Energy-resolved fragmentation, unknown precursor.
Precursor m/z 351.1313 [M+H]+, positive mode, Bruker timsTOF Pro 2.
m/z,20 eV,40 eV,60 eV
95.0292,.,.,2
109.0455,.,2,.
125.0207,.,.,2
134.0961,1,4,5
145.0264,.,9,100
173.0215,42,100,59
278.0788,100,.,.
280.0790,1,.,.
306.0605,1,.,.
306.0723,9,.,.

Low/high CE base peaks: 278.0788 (C15H11F3NO+) / 145.0264 (C7H4F3+).
{"fragments": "278.0788 C15H11F3NO+, 173.0215 C8H4F3O+, 145.0264 C7H4F3+", "formula": "C18H17F3N2O2", "smiles": "CN(C)C(=O)C(NC(=O)c1ccccc1C(F)(F)F)c1ccccc1"}
